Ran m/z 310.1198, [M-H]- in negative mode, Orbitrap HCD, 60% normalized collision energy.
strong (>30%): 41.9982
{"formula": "C17H17N3O3", "fragments": "41.9982 CNO-", "diagnostic_ions": "41.9982 = cyanate", "smiles": "O=C(NCC(C(=O)O)c1ccccc1)c1ccnc(C2CC2)n1"}
